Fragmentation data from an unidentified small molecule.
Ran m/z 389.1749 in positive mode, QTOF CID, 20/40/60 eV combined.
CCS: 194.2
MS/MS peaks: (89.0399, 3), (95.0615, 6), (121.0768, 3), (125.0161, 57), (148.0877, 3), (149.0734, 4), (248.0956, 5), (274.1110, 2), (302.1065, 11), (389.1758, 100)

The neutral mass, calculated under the [M+H]+ assumption, is 389.1749 - 1.0073 = 388.1676 Da.
Exam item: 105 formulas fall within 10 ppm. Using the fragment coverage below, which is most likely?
C18H24N6O2S -1.3 ppm, 100%
C15H22F2N6O4 +1.5 ppm, 100%
C20H25ClN4O2 +2.6 ppm, 100%
In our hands C20H25ClN4O2 and C18H24N6O2S covered the product ions equally; we went with C20H25ClN4O2 (+2.6 ppm, RDBE 10).
Given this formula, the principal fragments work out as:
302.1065 C16H17ClN3O+, loss of morpholine (C4H9NO)
248.0956 C13H15ClN3+, loss of C7H11NO2
148.0877 C8H10N3+, loss of C12H16ClNO2
125.0161 C7H6Cl+, loss of C13H20N4O2; chlorobenzyl
95.0615 C5H7N2+, loss of C15H19ClN2O2
Confirmed: Cn1cc(C2CN(Cc3ccccc3Cl)CC2C(=O)N2CCOCC2)cn1 (C20H25ClN4O2).
